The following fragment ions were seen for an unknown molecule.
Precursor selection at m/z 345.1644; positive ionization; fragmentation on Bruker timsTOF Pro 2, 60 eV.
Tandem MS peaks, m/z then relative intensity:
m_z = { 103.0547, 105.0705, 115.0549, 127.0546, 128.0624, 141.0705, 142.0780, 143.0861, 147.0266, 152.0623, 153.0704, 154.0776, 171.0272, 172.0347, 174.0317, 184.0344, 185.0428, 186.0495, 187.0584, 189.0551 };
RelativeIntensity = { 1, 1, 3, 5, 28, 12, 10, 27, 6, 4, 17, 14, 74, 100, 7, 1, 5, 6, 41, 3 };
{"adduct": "[M+H]+", "neutral_mass": "344.1558", "precursor_ion": "C19H25N2O2S+", "fragments": "187.0584 C12H11S+; 186.0495 C12H10S+; 185.0428 C12H9S+; 172.0347 C11H8S+; 171.0272 C11H7S+", "formula": "C19H24N2O2S", "rdbe": "9", "groups": "amide, tertiary amine, benzene ring, morpholine, thiophene", "smiles": "Cc1ccc(C(NC(=O)CN2CCOC(C)C2)c2cccs2)cc1"}
